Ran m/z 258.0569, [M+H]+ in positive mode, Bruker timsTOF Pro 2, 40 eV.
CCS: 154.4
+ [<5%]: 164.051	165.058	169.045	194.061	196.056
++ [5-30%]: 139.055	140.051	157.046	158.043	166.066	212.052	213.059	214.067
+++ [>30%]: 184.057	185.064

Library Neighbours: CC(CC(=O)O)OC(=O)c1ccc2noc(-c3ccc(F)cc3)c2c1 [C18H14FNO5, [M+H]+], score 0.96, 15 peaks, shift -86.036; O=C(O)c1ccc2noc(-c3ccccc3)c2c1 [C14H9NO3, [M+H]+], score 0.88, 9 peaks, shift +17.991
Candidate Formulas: C7H14ClFN3O2P (0.0 ppm), C8H14Cl2FN3O (-0.7 ppm), C14H8FNO3 (+3.1 ppm), C7H16NO5PS (+3.7 ppm), C10H7N7S (+4.9 ppm); 29 CHNOPSFCl formulas within 10 ppm
Formula: C14H8FNO3
Fragments: 214.067 C13H9FNO+; 213.059 C13H8FNO+; 212.052 C13H7FNO+; 185.064 C12H8FN+; 184.057 C12H7FN+
Smiles: O=C(O)c1ccc2noc(-c3ccc(F)cc3)c2c1
